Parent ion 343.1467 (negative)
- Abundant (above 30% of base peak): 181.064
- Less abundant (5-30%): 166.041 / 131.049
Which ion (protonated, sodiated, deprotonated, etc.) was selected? [M-H]-
Deduce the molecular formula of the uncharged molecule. C19H21FN2O3
Which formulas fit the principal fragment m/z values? 181.064 C13H9O-, 166.041 C12H6O-
The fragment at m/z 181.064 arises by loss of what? C6H11FN2O2
Can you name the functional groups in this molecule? amide; methoxy; benzene ring; aryl fluoride
In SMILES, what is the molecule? c1cc(-c2ccc(C(=O)NCC(C)(C)C(N)=O)c(F)c2)ccc1OC
Instrument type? Bruker timsTOF Pro 2
Collision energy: 60 eV
Collision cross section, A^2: 192.7
